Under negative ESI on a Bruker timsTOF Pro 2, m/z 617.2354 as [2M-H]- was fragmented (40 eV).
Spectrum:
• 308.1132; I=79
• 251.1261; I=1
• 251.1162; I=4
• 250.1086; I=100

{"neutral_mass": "309.1212", "formula": "C15H19NO6", "fragments": "308.1132 C15H18NO6-, 250.1086 C13H16NO4-", "smiles": "COC1CN(C(=O)c2cccc(OCC(=O)O)c2)CC1OC"}
